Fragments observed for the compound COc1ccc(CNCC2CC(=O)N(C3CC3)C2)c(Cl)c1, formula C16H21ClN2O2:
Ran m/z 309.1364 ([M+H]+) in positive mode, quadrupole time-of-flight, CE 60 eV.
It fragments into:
**DOMINANT** 91.054; 155.026
**INTERMEDIATE** 65.039 [C5H5+]; 77.039 [C6H5+]; 89.038; 92.062; 105.034; 112.008; 125.015
**MINOR** 75.022; 105.037; 114.001; 120.056
